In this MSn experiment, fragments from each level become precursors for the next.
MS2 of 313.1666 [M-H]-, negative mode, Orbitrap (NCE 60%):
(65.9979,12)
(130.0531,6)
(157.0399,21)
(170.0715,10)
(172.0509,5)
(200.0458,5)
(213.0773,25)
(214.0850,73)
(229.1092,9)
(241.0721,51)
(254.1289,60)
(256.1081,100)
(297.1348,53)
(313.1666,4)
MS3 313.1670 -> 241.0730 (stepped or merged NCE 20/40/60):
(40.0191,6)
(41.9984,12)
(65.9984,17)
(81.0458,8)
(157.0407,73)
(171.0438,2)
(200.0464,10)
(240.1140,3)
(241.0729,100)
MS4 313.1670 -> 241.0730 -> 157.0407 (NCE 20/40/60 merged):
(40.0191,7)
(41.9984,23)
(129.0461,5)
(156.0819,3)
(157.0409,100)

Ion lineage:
C17H21N4O2- -(C5H12)-> C12H9N4O2-
FORMULA: C17H22N4O2
SMILES: COc1cc(Nc2ccc(NC(=O)CC(C)C)cc2)nc(C)n1
